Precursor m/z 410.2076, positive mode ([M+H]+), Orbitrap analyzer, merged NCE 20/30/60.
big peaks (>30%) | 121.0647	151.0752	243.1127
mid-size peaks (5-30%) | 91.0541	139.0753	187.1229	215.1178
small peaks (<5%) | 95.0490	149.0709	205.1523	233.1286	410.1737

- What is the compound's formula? C23H27N3O4
- Identify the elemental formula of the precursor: C23H28N3O4+
- What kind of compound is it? Carboxylic acids and derivatives / Amino acids, peptides, and analogues
- Proposed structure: COc1ccc(CNC(=O)c2ccc3c(c2)N(C)C(=O)C2CCCCN32)c(OC)c1
- Library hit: N-[(2,4-DIMETHOXYPHENYL)METHYL]-5-METHYL-6-OXO-5H,6H,6AH,7H,8H,9H,10H-PYRIDO[1,2-A]QUINOXALINE-3-CARBOXAMIDE
